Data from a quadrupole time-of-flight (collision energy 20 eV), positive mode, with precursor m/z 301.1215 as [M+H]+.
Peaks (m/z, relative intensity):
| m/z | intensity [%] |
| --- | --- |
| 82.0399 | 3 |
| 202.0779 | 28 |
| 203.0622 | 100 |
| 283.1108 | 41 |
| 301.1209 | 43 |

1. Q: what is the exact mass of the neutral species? 300.1135
2. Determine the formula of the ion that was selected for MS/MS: C14H14FN6O+
3. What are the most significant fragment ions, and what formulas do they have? 283.1108 C14H12FN6+; 203.0622 C11H8FN2O+; 202.0779 C11H9FN3+; 82.0399 C3H4N3+
4. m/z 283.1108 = C14H12FN6+
5. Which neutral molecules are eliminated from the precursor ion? H2O (water) to 283.1108
6. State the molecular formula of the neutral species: C14H13FN6O
7. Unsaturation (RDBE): 11
8. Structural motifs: amide, benzene ring, pyrazole, aryl fluoride
9. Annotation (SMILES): Cc1cc(C(=O)NCc2nnc[nH]2)nn1-c1cccc(F)c1
